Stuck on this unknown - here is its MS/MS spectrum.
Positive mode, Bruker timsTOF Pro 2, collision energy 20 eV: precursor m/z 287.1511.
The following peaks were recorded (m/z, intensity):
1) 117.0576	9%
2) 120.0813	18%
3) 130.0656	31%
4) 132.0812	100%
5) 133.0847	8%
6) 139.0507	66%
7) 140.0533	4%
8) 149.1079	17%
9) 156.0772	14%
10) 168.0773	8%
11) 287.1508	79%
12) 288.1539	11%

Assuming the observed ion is [M+H]+, M is 287.1511 - 1.0073 = 286.1438 Da.
With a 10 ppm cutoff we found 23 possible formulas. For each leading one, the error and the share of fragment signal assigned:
C12H19FN4O3 -1.0 ppm, 84%
C13H23N2O3P -2.8 ppm, 73%
C15H18N4O2 +3.0 ppm, 95%
C12H22N4O2S -8.8 ppm, 85%
Best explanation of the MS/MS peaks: C15H18N4O2 (+3.0 ppm, RDBE 9).
Explained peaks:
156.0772 C6H10N3O2+, loss of C9H9N
149.1079 C9H13N2+, loss of C6H6N2O2
139.0507 C6H7N2O2+, loss of C9H12N2
132.0812 C9H10N+, loss of C6H9N3O2
130.0656 C9H8N+, loss of C6H11N3O2
120.0813 C8H10N+, loss of C7H9N3O2
117.0576 C8H7N+, loss of C7H12N3O2
Interpreted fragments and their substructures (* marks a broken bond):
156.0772 *NC(=O)c1cc(OCC)[nH]n1
149.1079 *NCC1CC1c1cccnc1
139.0507 *C(=O)c1cc(OCC)[nH]n1
132.0812 *CC1CC1c1cccnc1
This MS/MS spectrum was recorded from CCOc1cc(C(=O)NCC2CC2c2cccnc2)n[nH]1, which has the formula C15H18N4O2.
